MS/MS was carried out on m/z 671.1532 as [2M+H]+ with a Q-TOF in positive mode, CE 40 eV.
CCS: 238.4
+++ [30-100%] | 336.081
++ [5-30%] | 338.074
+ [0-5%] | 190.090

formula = C17H15ClFNO3
smiles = O=C1CCc2ccc(OCCOc3ccc(F)cc3Cl)cc2N1
name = 7-[2-(2-chloro-4-fluorophenoxy)ethoxy]-1,2,3,4-tetrahydroquinolin-2-one
